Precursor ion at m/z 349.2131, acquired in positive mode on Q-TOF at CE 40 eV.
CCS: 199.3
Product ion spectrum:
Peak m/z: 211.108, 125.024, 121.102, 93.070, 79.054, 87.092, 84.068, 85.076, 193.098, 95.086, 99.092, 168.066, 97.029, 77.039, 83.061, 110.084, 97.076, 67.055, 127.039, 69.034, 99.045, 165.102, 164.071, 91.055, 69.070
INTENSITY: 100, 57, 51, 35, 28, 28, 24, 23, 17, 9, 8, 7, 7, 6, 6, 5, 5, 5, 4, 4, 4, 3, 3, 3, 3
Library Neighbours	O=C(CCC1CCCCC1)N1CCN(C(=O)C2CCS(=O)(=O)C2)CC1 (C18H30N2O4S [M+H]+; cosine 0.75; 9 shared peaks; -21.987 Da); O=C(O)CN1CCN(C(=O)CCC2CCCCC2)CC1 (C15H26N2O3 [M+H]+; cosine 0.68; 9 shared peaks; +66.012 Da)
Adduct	[M+H]+
Candidate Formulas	C19H34ClFS (+1.3 ppm), C19H28N2O4 (+2.6 ppm), C18H31F2O2P (+8.2 ppm); 31 CHNOPSFCl formulas within 10 ppm
Formula	C19H28N2O4
Rdbe	7
Groups	amide; tertiary amine; piperazine
Smiles	O=C(CCC1CCCCC1)N1CCN(Cc2cc(=O)c(O)co2)CC1
